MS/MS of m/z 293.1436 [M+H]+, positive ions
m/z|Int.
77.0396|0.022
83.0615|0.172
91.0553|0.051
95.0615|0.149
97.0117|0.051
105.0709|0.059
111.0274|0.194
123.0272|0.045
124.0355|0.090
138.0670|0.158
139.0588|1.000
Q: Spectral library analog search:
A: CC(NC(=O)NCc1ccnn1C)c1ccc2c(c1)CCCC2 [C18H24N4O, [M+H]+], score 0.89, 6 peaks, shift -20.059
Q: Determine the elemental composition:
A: C14H20N4OS
Q: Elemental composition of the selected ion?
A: C14H21N4OS+
Q: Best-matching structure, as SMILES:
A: Cc1cc(C(C)NC(=O)NCc2c[nH]nc2C)c(C)s1
Q: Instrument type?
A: Bruker timsTOF Pro 2
Q: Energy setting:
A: 20/40/60 eV combined
Q: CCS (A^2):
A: 172.9
